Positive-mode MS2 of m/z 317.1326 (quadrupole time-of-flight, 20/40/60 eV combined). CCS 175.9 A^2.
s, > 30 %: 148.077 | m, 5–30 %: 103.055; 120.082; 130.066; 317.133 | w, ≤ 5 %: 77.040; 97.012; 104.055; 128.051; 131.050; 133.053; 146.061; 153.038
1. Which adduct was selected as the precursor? [M+H]+
2. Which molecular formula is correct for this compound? C17H20N2O2S
3. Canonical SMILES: O=C(CCCc1cccs1)NC1CCCc2[nH]c(=O)ccc21
4. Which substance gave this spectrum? N-(2-oxo-1,2,5,6,7,8-hexahydroquinolin-5-yl)-4-(thiophen-2-yl)butanamide
